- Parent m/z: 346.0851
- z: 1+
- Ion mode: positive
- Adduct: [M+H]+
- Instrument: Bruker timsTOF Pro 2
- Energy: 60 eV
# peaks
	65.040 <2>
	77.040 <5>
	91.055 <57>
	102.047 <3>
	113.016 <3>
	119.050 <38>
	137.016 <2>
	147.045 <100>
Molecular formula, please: C18H16ClNO4. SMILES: O=C(O)CC(NC(=O)c1ccc2c(c1)CCO2)c1cccc(Cl)c1.
